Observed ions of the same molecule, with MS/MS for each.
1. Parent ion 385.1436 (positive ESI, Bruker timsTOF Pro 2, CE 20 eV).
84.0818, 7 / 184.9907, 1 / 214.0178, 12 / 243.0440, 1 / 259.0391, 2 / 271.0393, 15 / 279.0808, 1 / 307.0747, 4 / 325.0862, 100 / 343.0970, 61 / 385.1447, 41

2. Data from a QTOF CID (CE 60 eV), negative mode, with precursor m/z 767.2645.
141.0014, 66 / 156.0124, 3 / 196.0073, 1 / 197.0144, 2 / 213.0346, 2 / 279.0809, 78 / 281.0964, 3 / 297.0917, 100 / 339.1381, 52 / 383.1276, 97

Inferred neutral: 384.1363 from 385.1436 as [M+H]+, 384.1359 from 767.2645 as [2M-H]-
formula	C17H24N2O6S
fragments	from the [M+H]+ precursor, 343.0970 C14H19N2O6S+; 325.0862 C14H17N2O5S+; 271.0393 C10H11N2O5S+; 214.0178 C8H8NO4S+; 84.0818 C5H10N+
smiles	CC(C)OC1CCN(C(=O)CNS(=O)(=O)c2ccc(C(=O)O)cc2)CC1
